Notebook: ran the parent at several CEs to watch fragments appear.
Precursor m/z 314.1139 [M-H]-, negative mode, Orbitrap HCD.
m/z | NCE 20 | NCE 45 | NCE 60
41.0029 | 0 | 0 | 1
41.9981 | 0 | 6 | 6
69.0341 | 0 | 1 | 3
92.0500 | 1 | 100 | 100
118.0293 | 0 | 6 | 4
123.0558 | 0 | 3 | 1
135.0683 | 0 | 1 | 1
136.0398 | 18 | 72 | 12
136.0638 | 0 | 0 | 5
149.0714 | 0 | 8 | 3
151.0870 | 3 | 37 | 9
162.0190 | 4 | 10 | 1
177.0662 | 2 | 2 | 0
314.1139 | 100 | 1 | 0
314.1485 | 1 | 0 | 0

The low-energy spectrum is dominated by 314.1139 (C16H16N3O4-), the high-energy spectrum by 92.0500 (C6H6N-).
- Fragment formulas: 151.0870 C8H11N2O-, 136.0398 C7H6NO2-, 92.0500 C6H6N-
- State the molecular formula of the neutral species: C16H17N3O4
- Identify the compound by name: 4-(5,6-diethyl-3-oxo-2,3-dihydropyridazine-4-amido)benzoic acid
- Annotation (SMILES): c1cc(C(=O)O)ccc1NC(=O)c1c(CC)c(CC)n[nH]c1=O
